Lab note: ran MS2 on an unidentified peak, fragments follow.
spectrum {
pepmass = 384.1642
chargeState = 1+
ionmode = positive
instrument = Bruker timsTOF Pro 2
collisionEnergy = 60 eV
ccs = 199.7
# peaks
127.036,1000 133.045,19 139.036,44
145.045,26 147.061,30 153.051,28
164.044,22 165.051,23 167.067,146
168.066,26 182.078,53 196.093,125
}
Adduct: [M+H]+
Formula: C20H19F2N5O
Smiles: Cc1ccc(-c2nnn(CC(=O)N3CCC(c4c(F)cccc4F)C3)n2)cc1
